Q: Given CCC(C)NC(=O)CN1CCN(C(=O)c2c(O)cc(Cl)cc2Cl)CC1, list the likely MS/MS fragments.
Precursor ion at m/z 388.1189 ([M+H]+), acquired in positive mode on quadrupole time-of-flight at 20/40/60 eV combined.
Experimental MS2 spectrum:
70.0656:8 84.0685:3 99.0921:100 132.9612:3 188.9514:13 200.1763:75 287.0353:21 388.1198:37
